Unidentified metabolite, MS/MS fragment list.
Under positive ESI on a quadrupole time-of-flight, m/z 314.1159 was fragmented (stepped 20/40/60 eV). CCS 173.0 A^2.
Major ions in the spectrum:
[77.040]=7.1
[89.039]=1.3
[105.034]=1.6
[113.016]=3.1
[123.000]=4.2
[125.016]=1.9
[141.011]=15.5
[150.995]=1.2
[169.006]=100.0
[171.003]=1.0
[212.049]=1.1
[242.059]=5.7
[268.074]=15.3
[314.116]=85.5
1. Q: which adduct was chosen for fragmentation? [M+H]+
2. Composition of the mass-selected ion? C15H21ClNO4+
3. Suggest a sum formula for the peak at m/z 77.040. C6H5+
4. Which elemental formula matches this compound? C15H20ClNO4
5. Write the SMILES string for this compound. CCOCC1CN(Cc2cc(C(=O)O)ccc2Cl)CCO1
